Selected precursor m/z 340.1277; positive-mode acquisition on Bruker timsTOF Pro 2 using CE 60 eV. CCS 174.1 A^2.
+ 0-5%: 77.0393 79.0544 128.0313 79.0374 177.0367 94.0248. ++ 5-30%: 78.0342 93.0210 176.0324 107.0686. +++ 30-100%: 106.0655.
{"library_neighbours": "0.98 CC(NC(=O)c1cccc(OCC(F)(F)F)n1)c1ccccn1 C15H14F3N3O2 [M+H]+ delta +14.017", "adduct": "[M+H]+", "neutral_mass": "339.1195", "formula": "C16H16F3N3O2", "precursor_ion": "C16H17F3N3O2+", "fragments": "176.0324 C7H5F3NO+; 106.0655 C7H8N+; 93.0210 C5H3NO+; 78.0342 C5H4N+", "smiles": "C(CN(C)C(=O)c1cccc(OCC(F)(F)F)n1)c1ccccn1"}
